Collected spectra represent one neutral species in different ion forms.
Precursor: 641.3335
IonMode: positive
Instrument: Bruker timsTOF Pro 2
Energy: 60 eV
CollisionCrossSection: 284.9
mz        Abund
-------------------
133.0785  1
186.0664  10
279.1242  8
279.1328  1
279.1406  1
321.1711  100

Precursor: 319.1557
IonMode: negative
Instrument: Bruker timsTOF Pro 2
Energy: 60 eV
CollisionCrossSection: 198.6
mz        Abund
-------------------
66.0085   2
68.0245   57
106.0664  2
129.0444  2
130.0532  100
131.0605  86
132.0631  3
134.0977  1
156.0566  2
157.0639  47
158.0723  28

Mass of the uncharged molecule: 320.1631 from 641.3335 as [2M+H]+; 320.1630 from 319.1557 as [M-H]-.
FORMULA: C19H20N4O
FRAGMENTS: from the [2M+H]+ precursor, 321.1711 C19H21N4O+; 279.1242 C16H15N4O+; 186.0664 C10H8N3O+
SMILES: Cc1cc(-n2cncn2)ccc1C(=O)Nc1ccc(C(C)C)cc1
